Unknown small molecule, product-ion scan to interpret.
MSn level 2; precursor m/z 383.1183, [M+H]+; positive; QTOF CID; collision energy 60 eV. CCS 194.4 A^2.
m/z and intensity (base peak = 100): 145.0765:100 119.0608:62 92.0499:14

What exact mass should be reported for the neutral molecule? 382.1100. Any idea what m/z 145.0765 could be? C9H9N2+. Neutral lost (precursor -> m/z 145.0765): C10H10N2O3S. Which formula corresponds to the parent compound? C19H18N4O3S. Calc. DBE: 13. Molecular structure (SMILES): CCOC(=O)c1sc2ncn(Cc3cn4cccc(C)c4n3)c(=O)c2c1C.
